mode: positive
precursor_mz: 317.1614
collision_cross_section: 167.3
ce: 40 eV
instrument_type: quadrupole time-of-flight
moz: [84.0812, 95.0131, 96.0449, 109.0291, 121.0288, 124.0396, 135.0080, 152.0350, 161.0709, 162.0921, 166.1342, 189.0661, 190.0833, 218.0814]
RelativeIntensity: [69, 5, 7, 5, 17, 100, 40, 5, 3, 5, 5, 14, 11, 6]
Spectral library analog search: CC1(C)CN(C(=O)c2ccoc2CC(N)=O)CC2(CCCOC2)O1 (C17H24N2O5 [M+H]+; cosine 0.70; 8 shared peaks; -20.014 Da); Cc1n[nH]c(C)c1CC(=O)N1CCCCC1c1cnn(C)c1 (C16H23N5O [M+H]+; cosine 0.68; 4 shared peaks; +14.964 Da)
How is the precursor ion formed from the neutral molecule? [M+H]+
Possible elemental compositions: C13H21FN4O4 (-1.8 ppm), C16H20N4O3 (+1.8 ppm), C14H17FN8 (-6.0 ppm); 36 CHNOPSFCl formulas within 10 ppm
Give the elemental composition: C16H20N4O3
State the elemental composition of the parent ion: C16H21N4O3+
Annotated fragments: 189.0661 C10H9N2O2+; 135.0080 C7H3O3+; 124.0396 C6H6NO2+; 121.0288 C7H5O2+; 84.0812 C5H10N+
Diagnostic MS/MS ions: 84.0812 = tetrahydropyridinium (piperidine type)
Give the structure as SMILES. Cc1cnn(C2CCCN(C(=O)c3ccoc3CC(N)=O)C2)c1
